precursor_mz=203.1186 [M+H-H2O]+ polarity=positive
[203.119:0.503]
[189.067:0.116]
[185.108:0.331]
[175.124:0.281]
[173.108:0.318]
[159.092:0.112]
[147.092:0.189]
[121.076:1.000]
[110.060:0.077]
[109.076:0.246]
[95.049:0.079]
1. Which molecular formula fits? C12H16N2O2
2. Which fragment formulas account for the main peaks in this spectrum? 185.108 C12H13N2+; 175.124 C11H15N2+; 173.108 C11H13N2+; 159.092 C10H11N2+; 147.092 C9H11N2+; 121.076 C7H9N2+; 109.076 C6H9N2+; 95.049 C6H7O+
3. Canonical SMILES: Cc1ccc(N2CCC(C(=O)O)CC2)nc1
4. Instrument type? Orbitrap ID-X
5. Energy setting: NCE 30%
